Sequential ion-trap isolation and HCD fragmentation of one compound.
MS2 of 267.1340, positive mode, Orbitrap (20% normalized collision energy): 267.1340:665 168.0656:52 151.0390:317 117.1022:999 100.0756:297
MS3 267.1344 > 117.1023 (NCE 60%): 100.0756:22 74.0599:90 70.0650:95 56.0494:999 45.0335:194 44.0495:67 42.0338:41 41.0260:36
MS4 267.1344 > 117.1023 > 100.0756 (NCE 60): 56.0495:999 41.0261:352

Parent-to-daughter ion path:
C13H19N2O4+ -(C8H6O3)-> C5H13N2O+ -(H3N)-> C5H10NO+
Adduct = [M+H]+
Formula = C13H18N2O4
Smiles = COc1ccc(O)c(C(=O)NCC2CNCCO2)c1
